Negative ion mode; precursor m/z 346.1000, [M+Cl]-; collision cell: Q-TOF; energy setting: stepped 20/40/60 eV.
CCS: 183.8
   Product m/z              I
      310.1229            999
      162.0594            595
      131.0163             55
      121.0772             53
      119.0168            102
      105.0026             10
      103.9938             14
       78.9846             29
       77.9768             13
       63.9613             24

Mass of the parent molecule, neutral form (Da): 311.1304
Key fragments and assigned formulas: 310.1229 C14H20N3O3S-, 162.0594 C6H12NO2S-, 131.0163 C5H7O2S-, 121.0772 C7H9N2-, 119.0168 C4H7O2S-
Which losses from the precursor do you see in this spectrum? ClH (hydrogen chloride) to 310.1229
Neutral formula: C14H21N3O3S
Give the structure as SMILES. Cc1ccc(NC(=O)CC2CS(=O)(=O)CCN2C)c(C)n1
